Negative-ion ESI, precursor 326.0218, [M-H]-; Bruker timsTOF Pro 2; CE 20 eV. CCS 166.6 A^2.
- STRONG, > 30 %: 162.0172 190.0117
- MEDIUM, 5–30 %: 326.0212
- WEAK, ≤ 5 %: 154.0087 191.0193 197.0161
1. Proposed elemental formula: C13H8F3N3O2S
2. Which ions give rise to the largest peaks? 162.0172 C6H3F3NO-
3. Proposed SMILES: O=c1c(C(F)(F)F)cccn1Cc1nc(-c2ccsc2)no1
